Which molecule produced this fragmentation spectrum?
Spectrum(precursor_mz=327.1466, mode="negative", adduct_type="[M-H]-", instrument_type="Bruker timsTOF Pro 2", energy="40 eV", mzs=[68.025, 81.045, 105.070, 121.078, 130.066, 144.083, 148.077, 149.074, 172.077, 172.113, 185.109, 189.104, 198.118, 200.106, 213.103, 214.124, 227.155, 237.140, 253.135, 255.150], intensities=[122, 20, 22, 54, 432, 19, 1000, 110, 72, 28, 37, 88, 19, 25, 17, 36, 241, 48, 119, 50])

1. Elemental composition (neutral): C17H20N4O3
2. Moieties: carboxylic acid, amide, benzene ring
3. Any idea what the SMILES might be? Cc1cc(C)cc(C(=O)NC2CC(C(=O)O)CC2n2ccnn2)c1
4. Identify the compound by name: (3R,4S)-3-(3,5-dimethylbenzamido)-4-(1H-1,2,3-triazol-1-yl)cyclopentane-1-carboxylic acid
